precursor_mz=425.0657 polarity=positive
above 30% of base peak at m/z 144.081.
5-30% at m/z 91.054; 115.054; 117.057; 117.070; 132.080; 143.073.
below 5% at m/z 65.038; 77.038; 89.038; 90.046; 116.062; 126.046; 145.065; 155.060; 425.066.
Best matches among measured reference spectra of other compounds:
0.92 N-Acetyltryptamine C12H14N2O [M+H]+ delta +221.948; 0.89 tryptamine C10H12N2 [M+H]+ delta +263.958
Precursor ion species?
[M+H]+
Best-fit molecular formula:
C18H20N2O4S3
Q: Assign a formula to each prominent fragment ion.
144.081 C10H10N+; 143.073 C10H9N+; 132.080 C9H10N+; 117.057 C8H7N+; 115.054 C9H7+; 77.038 C6H5+
Single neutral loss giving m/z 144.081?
C8H11NO4S3
What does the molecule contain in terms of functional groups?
sulfone; secondary amine; benzene ring; indole; thiophene
Which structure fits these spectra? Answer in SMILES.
S(=O)(=O)(c1cccs1)C1CS(=O)(=O)CC1NCCc1c[nH]c2ccccc12
MS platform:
Orbitrap ID-X, MSn scans merged into one pseudo-MS2
Energy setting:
merged NCE 15/20/40/60
